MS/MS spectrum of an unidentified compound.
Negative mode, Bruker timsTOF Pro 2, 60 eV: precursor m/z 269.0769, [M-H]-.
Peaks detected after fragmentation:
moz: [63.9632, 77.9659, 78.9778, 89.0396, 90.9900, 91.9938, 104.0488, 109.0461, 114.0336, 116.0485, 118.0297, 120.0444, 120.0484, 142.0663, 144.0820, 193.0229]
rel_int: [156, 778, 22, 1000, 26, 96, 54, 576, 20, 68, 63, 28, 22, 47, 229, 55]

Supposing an [M-H]- ion, M works out to 269.0769 + 1.0073 = 270.0842 Da.
We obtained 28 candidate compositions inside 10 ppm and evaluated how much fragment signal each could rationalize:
C12H15FN2O2S +1.3 ppm, 98%
C14H16ClFO2 +7.0 ppm, 74%
C13H16FO3P +7.7 ppm, 79%
m/z 63.9632: O2S- (C12H15FN2O2S); unassigned (C13H16FO3P).
C12H15FN2O2S accounts for the largest share of fragment intensity and is selected (+1.3 ppm, RDBE 6).
Subformula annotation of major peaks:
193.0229 C9H6FN2S-, loss of C3H8O2
109.0461 C7H6F-, loss of C5H8N2O2S
89.0396 C7H5-, loss of C5H9FN2O2S
77.9659 NO2S-, loss of C12H14FN
63.9632 O2S-, loss of C12H14FN2
Bond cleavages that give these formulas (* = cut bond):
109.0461 *c1c(C)cccc1F
89.0396 *c1cccc(C)c1*
77.9659 *NS(*)(=O)=O
Conclusion: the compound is O=S(=O)(NC(CC)CC#N)c1c(C)cccc1F, formula C12H15FN2O2S.
Stereoisomers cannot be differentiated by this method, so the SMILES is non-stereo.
